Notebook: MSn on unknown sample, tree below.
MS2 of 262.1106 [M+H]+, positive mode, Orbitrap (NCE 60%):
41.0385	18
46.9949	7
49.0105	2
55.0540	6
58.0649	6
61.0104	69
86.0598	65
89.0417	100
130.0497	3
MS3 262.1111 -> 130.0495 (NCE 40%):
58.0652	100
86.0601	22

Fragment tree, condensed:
C11H20NO4S+ -(C6H12OS)-> C5H8NO3+
Formula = C11H19NO4S
Smiles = CSCC(C)C(=O)N1CCOCC1CC(=O)O
